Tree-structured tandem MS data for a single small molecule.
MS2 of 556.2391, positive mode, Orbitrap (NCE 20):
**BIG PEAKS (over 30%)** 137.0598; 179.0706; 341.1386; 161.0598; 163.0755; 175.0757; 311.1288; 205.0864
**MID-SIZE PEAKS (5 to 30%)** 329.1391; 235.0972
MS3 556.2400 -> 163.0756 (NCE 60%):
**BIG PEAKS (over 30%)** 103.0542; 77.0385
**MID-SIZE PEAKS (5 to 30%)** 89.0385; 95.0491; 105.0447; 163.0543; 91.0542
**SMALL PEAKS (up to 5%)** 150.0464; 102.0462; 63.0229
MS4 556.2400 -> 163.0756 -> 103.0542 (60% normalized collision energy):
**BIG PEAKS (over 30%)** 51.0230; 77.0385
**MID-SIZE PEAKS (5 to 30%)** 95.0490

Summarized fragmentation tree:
C26H38NO12+ -(C16H27NO10)-> C10H11O2+ -(C2H4O2)-> C8H7+
Adduct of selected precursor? [M+NH4]+. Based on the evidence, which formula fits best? C26H34O12. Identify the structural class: Carbohydrates and carbohydrate conjugates. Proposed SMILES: COc1ccc(C(OC2OC(CO)C(O)C(O)C2O)C(CO)Oc2ccc(C=CCO)cc2OC)cc1O.
